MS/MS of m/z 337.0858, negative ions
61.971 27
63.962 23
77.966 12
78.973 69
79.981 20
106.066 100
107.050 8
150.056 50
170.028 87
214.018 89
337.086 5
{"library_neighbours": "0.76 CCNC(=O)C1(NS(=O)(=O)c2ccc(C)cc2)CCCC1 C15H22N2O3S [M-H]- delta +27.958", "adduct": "[M-H]-", "formula": "C15H18N2O5S", "rdbe": "8", "groups": "carboxylic acid, sulfonamide, benzene ring", "smiles": "Cc1cc(C(=O)O)ccc1S(=O)(=O)NC(C)c1c(C)noc1C", "instrument": "Orbitrap ID-X, MSn scans merged into one pseudo-MS2", "collision_energy": "NCE 20/30/40/60 merged"}
